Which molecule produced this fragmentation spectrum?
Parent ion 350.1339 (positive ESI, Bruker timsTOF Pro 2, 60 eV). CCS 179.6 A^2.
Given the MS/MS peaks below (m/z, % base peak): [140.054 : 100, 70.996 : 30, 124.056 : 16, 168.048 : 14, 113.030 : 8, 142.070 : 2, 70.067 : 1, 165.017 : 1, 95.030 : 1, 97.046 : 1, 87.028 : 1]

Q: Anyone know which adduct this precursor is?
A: [M+H]+
Q: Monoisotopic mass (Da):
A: 349.1260
Q: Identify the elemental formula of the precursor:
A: C17H21FN3O2S+
Q: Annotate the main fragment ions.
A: 124.056 C7H7FN+
Q: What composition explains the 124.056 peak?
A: C7H7FN+
Q: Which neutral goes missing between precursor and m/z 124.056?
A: C10H14N2O2S
Q: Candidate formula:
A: C17H20FN3O2S
Q: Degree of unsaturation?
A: 9
Q: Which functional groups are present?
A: amide; benzene ring; thiazole; aryl fluoride
Q: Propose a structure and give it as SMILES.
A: CCCc1nc(C)c(C(=O)N(CCC(N)=O)c2ccc(F)cc2)s1
